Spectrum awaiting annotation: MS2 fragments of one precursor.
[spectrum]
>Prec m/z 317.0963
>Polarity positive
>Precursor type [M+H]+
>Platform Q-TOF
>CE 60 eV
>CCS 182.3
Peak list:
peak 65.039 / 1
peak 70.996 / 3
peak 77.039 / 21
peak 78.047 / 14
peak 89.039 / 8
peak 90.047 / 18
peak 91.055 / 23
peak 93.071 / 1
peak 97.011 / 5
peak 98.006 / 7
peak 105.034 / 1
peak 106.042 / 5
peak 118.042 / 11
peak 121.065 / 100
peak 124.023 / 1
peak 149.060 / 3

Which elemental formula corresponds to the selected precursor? C16H17N2O3S+. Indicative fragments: 91.055 = benzyl/tropylium; 77.039 = phenyl. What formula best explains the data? C16H16N2O3S. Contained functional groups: ester; amide; methoxy; benzene ring; thiazole. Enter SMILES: COC(=O)c1ccc(CNC(=O)c2scnc2C2CC2)cc1.
